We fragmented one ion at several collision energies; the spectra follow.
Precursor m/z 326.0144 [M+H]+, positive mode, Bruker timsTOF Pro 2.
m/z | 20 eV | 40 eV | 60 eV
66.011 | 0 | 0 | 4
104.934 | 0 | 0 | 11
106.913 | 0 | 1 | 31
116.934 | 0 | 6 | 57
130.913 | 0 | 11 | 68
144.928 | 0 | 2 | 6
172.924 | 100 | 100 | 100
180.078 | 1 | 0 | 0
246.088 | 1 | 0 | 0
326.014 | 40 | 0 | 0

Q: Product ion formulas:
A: 172.924 C5H2BrO2+; 116.934 C3H2Br+
Q: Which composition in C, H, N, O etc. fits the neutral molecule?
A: C12H12BrN3O3
Q: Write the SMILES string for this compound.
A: Cc1noc(C2CCN(C(=O)c3ccoc3Br)C2)n1
